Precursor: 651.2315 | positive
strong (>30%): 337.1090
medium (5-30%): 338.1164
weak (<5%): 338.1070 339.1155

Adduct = [2M+Na]+
Formula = C16H18N4OS
Precursor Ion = C32H36N8NaO2S2+
Fragments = 337.1090 C16H18N4NaOS+
Instrument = Bruker timsTOF Pro 2
Collision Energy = 40 eV
Ccs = 232.6
